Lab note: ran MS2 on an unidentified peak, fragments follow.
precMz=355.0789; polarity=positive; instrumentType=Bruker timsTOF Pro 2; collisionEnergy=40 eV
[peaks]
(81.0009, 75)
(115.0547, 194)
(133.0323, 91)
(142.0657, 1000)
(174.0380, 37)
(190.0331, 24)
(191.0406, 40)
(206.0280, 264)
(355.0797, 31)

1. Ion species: [M+H]+
2. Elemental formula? C15H18N2O4S2
3. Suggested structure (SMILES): Cc1cnc2c(S(=O)(=O)NCC3(S(C)(=O)=O)CC3)cccc2c1
